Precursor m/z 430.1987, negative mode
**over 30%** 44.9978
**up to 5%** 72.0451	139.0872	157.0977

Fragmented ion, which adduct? [M+HCOO]-
Possible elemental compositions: C13H29ClFN7O3 (+0.1 ppm), C21H27N3O4 (+0.9 ppm), C14H33ClN5O3P (-1.2 ppm), C16H27F4N3O3 (+4.3 ppm), C19H32FN3S2 (-4.3 ppm); 30 CHNOPSFCl formulas within 5 ppm
Molecular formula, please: C21H27N3O4
Substructure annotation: amide, alcohol, methoxy, urea, benzene ring, pyrrolidine
Give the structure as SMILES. CNC(=O)CC1CN(C(=O)NCCc2ccc(OC)c3ccccc23)CC1O
Instrument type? Orbitrap ID-X
CE: NCE 60%
